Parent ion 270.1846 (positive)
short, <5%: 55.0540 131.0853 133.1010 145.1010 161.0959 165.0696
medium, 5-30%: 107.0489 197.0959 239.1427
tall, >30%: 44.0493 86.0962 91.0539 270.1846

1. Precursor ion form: [M+H]+
2. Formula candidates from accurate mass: C18H23NO (-2.4 ppm), C13H23F4N (+2.5 ppm), C10H25ClFN5 (-3.4 ppm); 5 CHNOPSFCl formulas within 5 ppm
3. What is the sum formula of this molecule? C18H23NO
4. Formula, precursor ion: C18H24NO+
5. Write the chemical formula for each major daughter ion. 239.1427 C17H19O+, 197.0959 C14H13O+, 91.0539 C7H7+, 86.0962 C5H12N+, 44.0493 C2H6N+
6. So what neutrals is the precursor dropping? CH5N (methylamine) to 239.1427
7. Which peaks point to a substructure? 91.0539 = benzyl/tropylium
8. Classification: Diphenylmethanes
9. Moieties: secondary amine; benzene ring
10. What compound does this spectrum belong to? Bifemelane
11. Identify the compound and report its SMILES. c1(OCCCCNC)ccccc1Cc1ccccc1
12. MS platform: Orbitrap ID-X
13. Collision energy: stepped or merged NCE 20/30/60
